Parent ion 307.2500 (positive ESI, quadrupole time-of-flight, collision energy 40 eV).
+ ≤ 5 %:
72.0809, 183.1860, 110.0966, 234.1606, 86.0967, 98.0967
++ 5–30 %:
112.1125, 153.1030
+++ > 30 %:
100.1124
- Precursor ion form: [M+H]+
- Elemental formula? C17H30N4O
- Suggested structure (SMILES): c1(C2CCCCN2CCN(CC)CC)nnc(C2CCC2)o1
